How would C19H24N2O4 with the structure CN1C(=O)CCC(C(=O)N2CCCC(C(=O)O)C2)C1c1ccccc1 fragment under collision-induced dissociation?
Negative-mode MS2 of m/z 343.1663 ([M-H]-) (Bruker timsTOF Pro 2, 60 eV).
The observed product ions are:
(138.0918, 100) = C8H12NO-, (128.0714, 44) = C6H10NO2-, (112.0398, 37) = C5H6NO2-, (84.0458, 26) = C4H6NO-, (70.0302, 18) = C3H4NO-, (180.1034, 12) = C10H14NO2-, (131.0861, 10) = C10H11-, (157.0662, 9) = C11H9O-, (126.0558, 7) = C6H8NO2-, (126.0917, 4) = C7H12NO-, (118.0648, 4) = C8H8N-, (69.0348, 2) = C4H5O-
Ion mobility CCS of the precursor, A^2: 183.3
